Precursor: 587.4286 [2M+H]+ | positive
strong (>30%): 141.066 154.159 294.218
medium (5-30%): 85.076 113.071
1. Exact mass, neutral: 293.2103
2. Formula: C16H27N3O2
3. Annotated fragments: 294.218 C16H28N3O2+; 154.159 C10H20N+; 141.066 C6H9N2O2+
4. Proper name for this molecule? 1-[2-(4-cyclopentylpiperidin-1-yl)-2-oxoethyl]piperazin-2-one
5. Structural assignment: C1CN(CC(=O)N2CCC(C3CCCC3)CC2)C(=O)CN1
6. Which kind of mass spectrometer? Bruker timsTOF Pro 2
7. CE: 40 eV
8. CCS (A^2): 265.4
